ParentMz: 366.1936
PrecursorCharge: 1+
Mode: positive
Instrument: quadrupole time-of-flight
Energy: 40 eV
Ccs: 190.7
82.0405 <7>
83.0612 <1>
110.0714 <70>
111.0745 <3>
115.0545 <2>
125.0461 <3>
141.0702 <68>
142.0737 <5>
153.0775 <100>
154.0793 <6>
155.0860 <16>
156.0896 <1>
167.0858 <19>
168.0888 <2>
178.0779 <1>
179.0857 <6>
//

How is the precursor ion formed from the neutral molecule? [M+H]+. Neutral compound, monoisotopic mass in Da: 365.1852. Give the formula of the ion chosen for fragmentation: C20H24N5O2+. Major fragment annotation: 153.0775 C6H9N4O+; 141.0702 C11H9+; 110.0714 C5H8N3+. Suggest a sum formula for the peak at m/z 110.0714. C5H8N3+. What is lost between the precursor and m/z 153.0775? C14H15NO. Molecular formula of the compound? C20H23N5O2. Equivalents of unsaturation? 12. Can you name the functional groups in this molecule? urea, benzene ring. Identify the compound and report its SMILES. CCn1cnnc1CNC(=O)N1CC(OCc2cccc3ccccc23)C1.
